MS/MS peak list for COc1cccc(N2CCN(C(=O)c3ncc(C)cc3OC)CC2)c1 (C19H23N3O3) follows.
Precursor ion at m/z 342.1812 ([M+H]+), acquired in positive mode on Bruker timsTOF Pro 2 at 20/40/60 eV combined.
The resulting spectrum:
major, over 30% at m/z 92.050 [C6H6N+], 150.056 [C8H8NO2+], 342.182 [C19H24N3O3+].
moderate, 5 to 30% at m/z 122.061 [C7H8NO+], 193.098 [C10H13N2O2+], 324.172 [C19H22N3O2+].
minor, up to 5% at m/z 149.072 [C8H9N2O+], 191.119 [C11H15N2O+], 219.114 [C12H15N2O2+], 299.140 [C17H19N2O3+].
